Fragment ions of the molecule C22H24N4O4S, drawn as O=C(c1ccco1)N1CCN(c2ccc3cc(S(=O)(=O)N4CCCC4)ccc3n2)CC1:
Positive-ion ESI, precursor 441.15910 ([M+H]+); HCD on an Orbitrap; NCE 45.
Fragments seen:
95.01251(999) (C5H3O2+);138.05474(900) (C7H8NO2+);144.06795(176) (C9H8N2+);322.11853(169);306.12390(162) (C18H16N3O2+);441.15875(147) (C22H25N4O4S+);304.11165(146) (C15H18N3O2S+);164.07042(111) (C9H10NO2+);423.14809(87) (C22H23N4O3S+);212.11830(81) (C13H14N3+);169.07590(77) (C11H9N2+);228.11312(69);324.13424(65);70.06489(64) (C4H8N+);398.11668(63) (C20H20N3O4S+);171.09156(56) (C11H11N2+)
